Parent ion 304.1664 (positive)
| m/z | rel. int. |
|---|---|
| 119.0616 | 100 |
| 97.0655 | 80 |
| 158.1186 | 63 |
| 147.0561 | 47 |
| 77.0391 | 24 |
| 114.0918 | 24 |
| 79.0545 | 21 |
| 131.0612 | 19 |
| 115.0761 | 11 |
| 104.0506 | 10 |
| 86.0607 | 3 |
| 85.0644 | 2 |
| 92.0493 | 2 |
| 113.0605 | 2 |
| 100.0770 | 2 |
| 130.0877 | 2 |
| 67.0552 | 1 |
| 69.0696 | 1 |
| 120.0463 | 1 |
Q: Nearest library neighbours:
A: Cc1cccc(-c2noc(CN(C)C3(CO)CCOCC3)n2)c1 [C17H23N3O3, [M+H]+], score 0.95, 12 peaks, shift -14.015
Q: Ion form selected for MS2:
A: [M+H]+
Q: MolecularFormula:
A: C16H21N3O3
Q: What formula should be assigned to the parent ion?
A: C16H22N3O3+
Q: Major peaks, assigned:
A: 158.1186 C8H16NO2+, 119.0616 C7H7N2+, 97.0655 C6H9O+
Q: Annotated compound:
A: (4-{methyl[(3-phenyl-1,2,4-oxadiazol-5-yl)methyl]amino}oxan-4-yl)methanol
Q: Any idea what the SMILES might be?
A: CN(Cc1nc(-c2ccccc2)no1)C1(CO)CCOCC1
Q: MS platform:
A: Bruker timsTOF Pro 2
Q: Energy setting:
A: 40 eV
